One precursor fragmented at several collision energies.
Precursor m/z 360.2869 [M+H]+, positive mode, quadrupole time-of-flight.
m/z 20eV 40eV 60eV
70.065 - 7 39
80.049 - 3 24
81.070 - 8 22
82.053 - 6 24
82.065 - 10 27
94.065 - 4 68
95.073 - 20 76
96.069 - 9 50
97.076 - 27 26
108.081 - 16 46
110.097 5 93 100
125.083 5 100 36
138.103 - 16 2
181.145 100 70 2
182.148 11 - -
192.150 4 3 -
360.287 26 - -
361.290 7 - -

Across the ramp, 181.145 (C9H17N4+) is the base peak at the low end and 110.097 (C7H12N+) at the high end.
Question: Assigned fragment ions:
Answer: 181.145 C9H17N4+, 138.103 C7H12N3+, 125.083 C5H9N4+, 110.097 C7H12N+, 108.081 C7H10N+, 97.076 C5H9N2+, 96.069 C5H8N2+, 95.073 C6H9N+
Question: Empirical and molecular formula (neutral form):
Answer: C19H33N7
Question: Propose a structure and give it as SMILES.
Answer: CN(Cc1cn(C(C)(C)C)nn1)CC1CCCN(C)C1c1cncn1C
